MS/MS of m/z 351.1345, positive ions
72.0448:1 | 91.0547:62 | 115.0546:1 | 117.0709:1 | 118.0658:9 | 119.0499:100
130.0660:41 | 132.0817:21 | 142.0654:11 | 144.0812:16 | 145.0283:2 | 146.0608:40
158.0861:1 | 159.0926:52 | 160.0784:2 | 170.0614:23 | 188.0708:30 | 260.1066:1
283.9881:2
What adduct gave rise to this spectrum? [M+H]+. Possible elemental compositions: C20H18N2O4 (+1.6 ppm), C10H19FN8O3S (-3.6 ppm), C10H19ClF4N6O (+7.8 ppm); 88 CHNOPSFCl formulas within 10 ppm. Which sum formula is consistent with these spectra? C20H18N2O4. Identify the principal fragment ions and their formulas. 188.0708 C11H10NO2+; 170.0614 C11H8NO+; 159.0926 C10H11N2+; 146.0608 C9H8NO+; 132.0817 C9H10N+; 130.0660 C9H8N+; 119.0499 C8H7O+; 91.0547 C7H7+. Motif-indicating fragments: 159.0926 = tryptophan immonium, 130.0660 = indolylmethyl (quinolinium), 91.0547 = benzyl/tropylium. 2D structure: O=C(O)C(Cc1c[nH]c2ccccc12)NC(=O)C1COc2ccccc21. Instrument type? Bruker timsTOF Pro 2. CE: 40 eV. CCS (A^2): 175.2.
